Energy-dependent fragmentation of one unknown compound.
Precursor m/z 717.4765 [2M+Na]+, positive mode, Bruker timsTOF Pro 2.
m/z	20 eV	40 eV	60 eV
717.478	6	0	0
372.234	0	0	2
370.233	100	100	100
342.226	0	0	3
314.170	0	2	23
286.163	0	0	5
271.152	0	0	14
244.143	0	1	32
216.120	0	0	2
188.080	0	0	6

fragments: 370.233 C17H29N7NaO+, 314.170 C13H21N7NaO+, 244.143 C12H19N3NaO+
formula: C17H29N7O
smiles: CCCCn1nnnc1CNC(=O)c1cc(C(C)C)n(C(C)(C)C)n1
